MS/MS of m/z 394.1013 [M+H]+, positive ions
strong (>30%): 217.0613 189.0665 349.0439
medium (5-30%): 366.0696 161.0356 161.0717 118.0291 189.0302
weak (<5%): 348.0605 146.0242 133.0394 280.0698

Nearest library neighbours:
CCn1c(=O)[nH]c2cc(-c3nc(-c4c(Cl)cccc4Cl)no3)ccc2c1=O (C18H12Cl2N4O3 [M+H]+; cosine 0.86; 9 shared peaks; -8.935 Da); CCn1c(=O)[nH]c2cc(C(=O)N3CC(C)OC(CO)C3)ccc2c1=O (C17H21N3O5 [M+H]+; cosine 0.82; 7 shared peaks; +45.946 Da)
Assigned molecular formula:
C18H14F3N3O4
Which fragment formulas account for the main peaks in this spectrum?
366.0696 C16H11F3N3O4+, 349.0439 C16H8F3N2O4+, 348.0605 C16H9F3N3O3+, 217.0613 C11H9N2O3+, 118.0291 C7H4NO+
Neutral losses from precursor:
C2H4 (ethylene) to 366.0696
Does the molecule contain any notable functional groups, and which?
amide, benzene ring, pyrimidine, trifluoromethyl
Structure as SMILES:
CCn1c(=O)[nH]c2cc(C(=O)Nc3ccccc3OC(F)(F)F)ccc2c1=O
Instrument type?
Bruker timsTOF Pro 2
Collision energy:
40 eV
Collision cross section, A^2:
190.7
